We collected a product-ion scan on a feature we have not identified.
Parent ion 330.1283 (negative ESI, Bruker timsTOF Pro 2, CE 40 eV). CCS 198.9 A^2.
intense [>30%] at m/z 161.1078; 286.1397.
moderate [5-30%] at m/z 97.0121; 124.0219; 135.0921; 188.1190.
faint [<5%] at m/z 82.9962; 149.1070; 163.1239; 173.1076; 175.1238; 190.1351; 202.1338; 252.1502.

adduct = [M-H]-
neutral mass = 331.1354
formula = C17H21N3O2S
smiles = CC(C)(C)c1ncc2c(n1)CCN(Cc1csc(C(=O)O)c1)C2
